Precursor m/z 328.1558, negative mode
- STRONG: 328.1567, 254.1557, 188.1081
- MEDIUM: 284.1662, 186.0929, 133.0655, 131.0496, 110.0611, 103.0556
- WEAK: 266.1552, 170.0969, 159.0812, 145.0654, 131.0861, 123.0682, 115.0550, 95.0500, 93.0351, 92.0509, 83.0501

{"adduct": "[M-H]-", "neutral_mass": "329.1627", "candidate_formulas": "C19H23NO4 (+1.1 ppm), C20H24FNS (+5.2 ppm), C12H28FN3O2S2 (+7.2 ppm), C16H27NO4S (-9.1 ppm), C14H21F2N5O2 (-9.9 ppm); 37 CHNOPSFCl formulas within 10 ppm", "formula": "C19H23NO4", "groups": "carboxylic acid, alcohol, tertiary amine, benzene ring, piperidine, furan", "smiles": "Cc1cc(CN2CCC(c3ccccc3)C(CO)C2)oc1C(=O)O", "instrument": "Bruker timsTOF Pro 2", "collision_energy": "20/40/60 eV combined", "ccs": "185.2"}
